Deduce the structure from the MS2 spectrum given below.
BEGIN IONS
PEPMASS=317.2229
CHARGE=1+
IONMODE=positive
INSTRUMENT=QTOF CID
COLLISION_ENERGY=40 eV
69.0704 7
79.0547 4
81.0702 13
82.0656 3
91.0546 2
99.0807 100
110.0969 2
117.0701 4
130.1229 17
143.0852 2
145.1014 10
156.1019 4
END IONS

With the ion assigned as [M+H]+, the free molecule has mass 317.2229 - 1.0073 = 316.2156.
10 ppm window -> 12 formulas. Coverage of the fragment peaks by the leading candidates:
C19H28N2O2 +1.7 ppm, 95%
C16H29FN2O3 -1.9 ppm, 85%
C17H33O3P -3.5 ppm, 70%
C12H25FN8O +6.6 ppm, 85%
C16H32N2O2S -8.9 ppm, 85%
Highest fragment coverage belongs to C19H28N2O2, which deviates by +1.7 ppm and has RDBE 7.
Key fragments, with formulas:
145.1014 C11H13+, loss of C8H16N2O2
130.1229 C7H16NO+, loss of C12H13NO
117.0701 C9H9+, loss of C10H20N2O2
99.0807 C6H11O+, loss of C13H18N2O
81.0702 C6H9+, loss of C13H20N2O2
79.0547 C6H7+, loss of C13H22N2O2
69.0704 C5H9+, loss of C14H20N2O2
Formula C19H28N2O2 - structure CN(CC1CCOCC1)C(=O)NCCC1Cc2ccccc2C1.
